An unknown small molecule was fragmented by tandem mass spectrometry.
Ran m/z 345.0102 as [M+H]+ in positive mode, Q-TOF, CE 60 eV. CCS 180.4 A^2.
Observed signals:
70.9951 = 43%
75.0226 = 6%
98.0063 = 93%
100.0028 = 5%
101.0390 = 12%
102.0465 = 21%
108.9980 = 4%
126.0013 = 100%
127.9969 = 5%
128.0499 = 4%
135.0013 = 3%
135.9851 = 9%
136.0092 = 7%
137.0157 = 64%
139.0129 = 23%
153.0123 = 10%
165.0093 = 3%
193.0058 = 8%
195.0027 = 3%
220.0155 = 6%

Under [M+H]+, neutral M equals 345.0102 - 1.0073 = 344.0029 Da.
For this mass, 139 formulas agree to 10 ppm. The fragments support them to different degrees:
C11H6F2N4O5S +0.7 ppm, 100%
C9H8F4N4O2S2 +1.3 ppm, 100%
C16H9ClN2O3S +2.0 ppm, 100%
C14H8N4O3S2 -2.5 ppm, 100%
Coverage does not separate C16H9ClN2O3S from C14H8N4O3S2; the formula is C16H9ClN2O3S (+2.0 ppm, RDBE 13).
Given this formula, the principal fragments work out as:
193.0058 C10H6ClO2+, loss of C6H4N2OS
165.0093 C9H6ClO+, loss of C7H4N2O2S
153.0123 C6H5N2OS+, loss of C10H5ClO2
137.0157 C8H6Cl+, loss of C8H4N2O3S
136.0092 C6H4N2S+, loss of C10H6ClO3
135.9851 C6H2NOS+, loss of C10H8ClNO2
135.0013 C6H3N2S+, loss of C10H7ClO3
Fragment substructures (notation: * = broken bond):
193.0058 *c1cc2oc(=O)cc(C)c2cc1Cl
153.0123 *Oc1ncnc2ccsc12
136.0092 *c1ncnc2ccsc12
135.0013 *c1ncnc2ccsc12
Our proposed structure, c1(Cl)cc2c(C)cc(=O)oc2cc1Oc1ncnc2ccsc12, matches the formula C16H9ClN2O3S.
